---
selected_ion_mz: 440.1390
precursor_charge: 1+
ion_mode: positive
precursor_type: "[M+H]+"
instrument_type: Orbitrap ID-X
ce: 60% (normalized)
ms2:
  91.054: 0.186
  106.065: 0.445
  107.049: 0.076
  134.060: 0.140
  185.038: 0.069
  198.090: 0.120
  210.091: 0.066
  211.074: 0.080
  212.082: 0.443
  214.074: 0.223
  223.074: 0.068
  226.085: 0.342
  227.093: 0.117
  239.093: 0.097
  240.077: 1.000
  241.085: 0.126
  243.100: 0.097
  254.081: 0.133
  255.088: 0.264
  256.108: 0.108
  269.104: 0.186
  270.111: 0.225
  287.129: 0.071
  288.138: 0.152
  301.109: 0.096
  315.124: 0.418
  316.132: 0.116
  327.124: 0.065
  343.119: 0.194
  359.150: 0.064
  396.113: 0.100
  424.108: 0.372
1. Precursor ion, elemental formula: C21H22N5O4S+
2. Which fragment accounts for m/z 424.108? C20H18N5O4S+
3. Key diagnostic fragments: 91.054 = benzyl/tropylium
4. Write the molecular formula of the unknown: C21H21N5O4S
5. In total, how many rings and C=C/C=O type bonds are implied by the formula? 14
6. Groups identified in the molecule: methoxy, aniline nitrogen, sulfonamide, benzene ring, imidazole
7. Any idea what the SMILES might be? COc1ccc(-c2cnc3ccc(NCc4ccc(S(N)(=O)=O)cc4)nn23)cc1OC
8. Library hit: IRAK inhibitor 3
